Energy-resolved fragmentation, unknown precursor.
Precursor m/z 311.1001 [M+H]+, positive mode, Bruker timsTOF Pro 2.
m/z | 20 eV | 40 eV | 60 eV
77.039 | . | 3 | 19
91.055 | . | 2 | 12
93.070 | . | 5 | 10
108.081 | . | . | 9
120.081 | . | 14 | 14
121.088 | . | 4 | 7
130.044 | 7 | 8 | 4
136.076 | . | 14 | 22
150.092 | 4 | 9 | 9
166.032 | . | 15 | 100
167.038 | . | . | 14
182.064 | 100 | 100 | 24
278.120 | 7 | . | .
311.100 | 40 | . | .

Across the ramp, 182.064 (C9H12NOS+) is the base peak at the low end and 166.032 (C8H8NOS+) at the high end.
1. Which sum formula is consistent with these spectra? C13H18N4OS2
2. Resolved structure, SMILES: CCNc1nnc(SCc2ncc(C)c(OC)c2C)s1
